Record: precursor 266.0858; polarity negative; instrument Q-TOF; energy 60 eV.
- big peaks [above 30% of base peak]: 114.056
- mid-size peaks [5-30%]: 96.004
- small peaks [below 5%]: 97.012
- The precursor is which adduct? [M-H]-
- Which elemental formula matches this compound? C13H17NO3S
- What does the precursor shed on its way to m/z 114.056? C8H8OS
- Compound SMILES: O=C(O)C1CCCN1C(=O)CCCc1cccs1
- Exam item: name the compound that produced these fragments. (2R)-1-[4-(thiophen-2-yl)butanoyl]pyrrolidine-2-carboxylic acid
